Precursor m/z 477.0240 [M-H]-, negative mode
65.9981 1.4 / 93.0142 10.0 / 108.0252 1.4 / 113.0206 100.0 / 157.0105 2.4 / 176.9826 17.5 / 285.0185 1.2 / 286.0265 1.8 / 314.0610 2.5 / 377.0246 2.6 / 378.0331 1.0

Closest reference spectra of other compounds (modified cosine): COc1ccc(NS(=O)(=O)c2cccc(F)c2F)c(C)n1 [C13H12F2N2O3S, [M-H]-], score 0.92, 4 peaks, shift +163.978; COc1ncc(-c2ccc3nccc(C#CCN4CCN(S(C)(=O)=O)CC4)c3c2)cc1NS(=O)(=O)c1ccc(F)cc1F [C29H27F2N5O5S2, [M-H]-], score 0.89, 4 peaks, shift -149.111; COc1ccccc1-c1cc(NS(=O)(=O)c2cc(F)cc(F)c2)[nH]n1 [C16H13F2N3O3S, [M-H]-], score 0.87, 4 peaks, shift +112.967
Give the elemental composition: C20H13ClF2N4O4S
RDBE: 15
Q: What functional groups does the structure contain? methoxy; sulfonamide; benzene ring; pyridine; pyrimidine; aryl fluoride; aryl chloride
Enter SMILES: COc1ncc(-c2ccc3ncc(Cl)c(=O)n3c2)cc1NS(=O)(=O)c1ccc(F)cc1F
What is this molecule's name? PI3K/mTOR Inhibitor-2
Instrument: Orbitrap ID-X
CE: NCE 60
